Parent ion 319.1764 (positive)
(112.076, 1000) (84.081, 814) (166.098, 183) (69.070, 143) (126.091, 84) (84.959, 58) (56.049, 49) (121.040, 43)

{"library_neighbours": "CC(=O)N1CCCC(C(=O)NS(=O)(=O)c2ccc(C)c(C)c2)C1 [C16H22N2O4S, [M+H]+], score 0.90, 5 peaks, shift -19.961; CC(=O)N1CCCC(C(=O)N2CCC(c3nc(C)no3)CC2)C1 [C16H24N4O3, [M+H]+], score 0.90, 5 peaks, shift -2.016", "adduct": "[M+H]+", "neutral_mass": "318.1692", "formula": "C16H22N4O3", "fragments": "166.098 C8H12N3O+, 126.091 C7H12NO+, 121.040 C6H5N2O+, 112.076 C6H10NO+, 84.081 C5H10N+, 69.070 C5H9+, 56.049 C3H6N+", "smiles": "CC(=O)N1CCCC(C(=O)Nc2cc(C(=O)N(C)C)ccn2)C1", "instrument": "Orbitrap ID-X", "collision_energy": "NCE 60"}
